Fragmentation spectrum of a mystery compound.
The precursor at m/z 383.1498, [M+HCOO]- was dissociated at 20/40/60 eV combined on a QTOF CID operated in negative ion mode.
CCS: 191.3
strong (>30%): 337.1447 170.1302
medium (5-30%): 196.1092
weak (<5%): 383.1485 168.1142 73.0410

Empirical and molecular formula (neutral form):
C16H23ClN4O2
Give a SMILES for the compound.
O=C(CNC(=O)NCc1ccc(Cl)cc1)NCC1CCNCC1
